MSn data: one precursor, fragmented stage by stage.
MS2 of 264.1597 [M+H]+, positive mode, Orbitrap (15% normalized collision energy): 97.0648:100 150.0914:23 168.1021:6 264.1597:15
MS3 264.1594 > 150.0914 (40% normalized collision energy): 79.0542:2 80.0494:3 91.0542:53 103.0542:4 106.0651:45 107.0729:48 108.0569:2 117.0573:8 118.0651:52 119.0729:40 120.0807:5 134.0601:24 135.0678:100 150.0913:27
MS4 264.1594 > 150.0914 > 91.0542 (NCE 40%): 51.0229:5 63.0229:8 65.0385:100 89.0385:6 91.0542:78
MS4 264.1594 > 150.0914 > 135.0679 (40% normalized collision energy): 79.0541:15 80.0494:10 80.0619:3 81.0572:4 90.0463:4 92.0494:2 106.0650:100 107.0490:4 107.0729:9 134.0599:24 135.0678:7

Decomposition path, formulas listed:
C15H22NO3+ -(C6H10O2)-> C9H12NO+ -(C2H5NO)-> C7H7+
C15H22NO3+ -(C6H10O2)-> C9H12NO+ -(CH3)-> C8H9NO+
formula	C15H21NO3
smiles	COc1cc(CCO)ccc1NC(=O)C1CC1(C)C
